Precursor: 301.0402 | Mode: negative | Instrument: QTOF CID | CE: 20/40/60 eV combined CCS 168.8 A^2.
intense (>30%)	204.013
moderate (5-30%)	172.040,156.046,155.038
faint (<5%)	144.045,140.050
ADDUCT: [M-H]-
FORMULA: C13H10N4O3S
FRAGMENTS: 204.013 C10H6NO2S-
GROUPS: aniline nitrogen, sulfonamide, benzene ring
SMILES: O=S1(=O)c2cccc3cccc(c23)N1Cc1nc(=O)[nH][nH]1
